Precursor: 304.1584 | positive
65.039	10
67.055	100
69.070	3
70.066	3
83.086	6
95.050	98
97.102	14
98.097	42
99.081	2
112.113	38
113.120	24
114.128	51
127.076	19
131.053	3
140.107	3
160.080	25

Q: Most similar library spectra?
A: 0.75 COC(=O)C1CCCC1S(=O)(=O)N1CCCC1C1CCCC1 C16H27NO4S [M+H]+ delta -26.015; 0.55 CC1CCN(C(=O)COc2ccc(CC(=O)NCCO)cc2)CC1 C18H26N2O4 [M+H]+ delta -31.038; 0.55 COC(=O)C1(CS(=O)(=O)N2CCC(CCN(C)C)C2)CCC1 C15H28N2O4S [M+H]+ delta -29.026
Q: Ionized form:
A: [M+H]+
Q: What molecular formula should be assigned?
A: C14H25NO4S
Q: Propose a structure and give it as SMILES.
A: CC1CC(C)CN(S(=O)(=O)C2CCCC2C(=O)OC)C1
Q: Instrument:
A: Bruker timsTOF Pro 2
Q: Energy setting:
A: 40 eV
Q: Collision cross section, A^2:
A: 165.7
